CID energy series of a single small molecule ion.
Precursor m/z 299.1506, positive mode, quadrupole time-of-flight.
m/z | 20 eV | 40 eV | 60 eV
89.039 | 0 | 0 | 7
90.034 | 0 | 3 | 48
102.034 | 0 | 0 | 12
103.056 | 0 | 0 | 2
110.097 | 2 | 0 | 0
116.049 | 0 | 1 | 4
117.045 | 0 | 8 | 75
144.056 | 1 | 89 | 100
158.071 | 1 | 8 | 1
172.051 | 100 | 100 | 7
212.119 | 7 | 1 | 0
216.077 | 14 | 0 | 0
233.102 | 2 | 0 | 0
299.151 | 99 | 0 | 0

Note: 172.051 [C9H6N3O+] is the top peak at low CE, replaced by 144.056 [C8H6N3+] once the energy is high.
{"adduct": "[M+H]+", "formula": "C16H18N4O2", "smiles": "N1(C(=O)c2cccc(-c3ncn[nH]3)c2)CCOC2(CCC2)C1"}
